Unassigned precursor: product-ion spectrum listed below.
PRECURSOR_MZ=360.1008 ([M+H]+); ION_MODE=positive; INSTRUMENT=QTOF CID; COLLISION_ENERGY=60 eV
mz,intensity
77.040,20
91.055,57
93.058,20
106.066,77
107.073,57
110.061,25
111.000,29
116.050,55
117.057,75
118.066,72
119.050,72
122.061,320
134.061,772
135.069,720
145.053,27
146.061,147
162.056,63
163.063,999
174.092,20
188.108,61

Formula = C19H18ClNO4
Smiles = CC(C)(Oc1ccc(Cl)cc1)C(=O)Oc1ccc2c(c1)CCC(=O)N2
